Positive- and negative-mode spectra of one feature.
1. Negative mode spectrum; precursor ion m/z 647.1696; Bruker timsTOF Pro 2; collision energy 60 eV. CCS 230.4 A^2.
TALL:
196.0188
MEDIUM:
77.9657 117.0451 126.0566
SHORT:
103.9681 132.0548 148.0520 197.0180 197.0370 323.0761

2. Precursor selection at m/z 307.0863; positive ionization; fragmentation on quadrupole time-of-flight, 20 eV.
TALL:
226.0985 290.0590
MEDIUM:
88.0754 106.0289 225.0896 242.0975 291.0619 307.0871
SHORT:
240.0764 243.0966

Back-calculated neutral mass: 324.0884 from 647.1696 as [2M-H]-, 324.0896 from 307.0863 as [M+H-H2O]+.
Identify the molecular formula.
C13H16N4O4S
Peak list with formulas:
from the [M+H-H2O]+ precursor, 290.0590 C13H12N3O3S+, 226.0985 C13H12N3O+, 225.0896 C13H11N3O+, 88.0754 C4H10NO+
What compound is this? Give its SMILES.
O=C(NCC(O)C1CC1)c1nc(S(N)(=O)=O)c2ccccn12
Assigned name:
N-(2-cyclopropyl-2-hydroxyethyl)-1-sulfamoylimidazo[1,5-a]pyridine-3-carboxamide
